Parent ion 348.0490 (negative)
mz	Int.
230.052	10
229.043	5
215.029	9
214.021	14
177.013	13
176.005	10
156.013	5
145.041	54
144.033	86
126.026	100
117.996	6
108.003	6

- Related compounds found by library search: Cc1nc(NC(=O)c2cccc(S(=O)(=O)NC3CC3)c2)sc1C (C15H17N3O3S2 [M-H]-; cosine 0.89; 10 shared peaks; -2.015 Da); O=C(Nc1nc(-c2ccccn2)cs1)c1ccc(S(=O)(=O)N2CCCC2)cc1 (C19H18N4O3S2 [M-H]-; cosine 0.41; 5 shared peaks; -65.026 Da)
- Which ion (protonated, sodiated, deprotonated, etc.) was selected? [M-H]-
- Candidate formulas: C15H15N3O3S2 (+2.3 ppm), C18H6F3N5 (-3.6 ppm), C11H19F3NO2PS2 (+4.5 ppm), C14H10F2N5O2P (+6.5 ppm); 106 CHNOPSFCl formulas within 10 ppm
- Composition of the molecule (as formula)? C15H15N3O3S2
- For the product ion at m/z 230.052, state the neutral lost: C3H4NO2S
- Title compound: N-(4,5-dimethyl-1,3-thiazol-2-yl)-3-[(prop-2-yn-1-yl)sulfamoyl]benzamide
- Structure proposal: C#CCNS(=O)(=O)c1cccc(C(=O)Nc2nc(C)c(C)s2)c1
- MS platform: Bruker timsTOF Pro 2
- Collision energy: 60 eV
- Collision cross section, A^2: 181.5
